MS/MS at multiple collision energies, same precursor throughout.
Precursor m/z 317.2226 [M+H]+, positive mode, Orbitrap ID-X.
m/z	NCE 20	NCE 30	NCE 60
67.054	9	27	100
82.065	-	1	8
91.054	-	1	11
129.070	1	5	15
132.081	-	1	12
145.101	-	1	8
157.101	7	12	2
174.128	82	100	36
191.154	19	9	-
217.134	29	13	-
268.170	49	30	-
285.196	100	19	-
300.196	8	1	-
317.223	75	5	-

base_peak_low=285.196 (C18H25N2O+); base_peak_high=67.054 (C5H7+)
Fragments	285.196 C18H25N2O+; 268.170 C18H22NO+; 217.134 C13H17N2O+; 191.154 C12H19N2+; 174.128 C12H16N+; 157.101 C12H13+; 132.081 C9H10N+; 129.070 C10H9+
Formula	C19H28N2O2
Smiles	COC1CCCC1C(=O)N1CCC(CN)(c2ccccc2)CC1
